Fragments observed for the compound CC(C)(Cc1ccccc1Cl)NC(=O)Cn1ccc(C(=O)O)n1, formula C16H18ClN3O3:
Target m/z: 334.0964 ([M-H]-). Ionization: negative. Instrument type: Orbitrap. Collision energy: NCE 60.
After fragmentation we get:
mz = np.array([41.9980,61.9880,67.0296,81.0452,83.0245,107.0245,125.0157])
I = np.array([967,69,434,313,108,368,999])
ann = ["CNO-","","C3H3N2-","C4H5N2-","C3H3N2O-","C5H3N2O-","C7H6Cl-"]
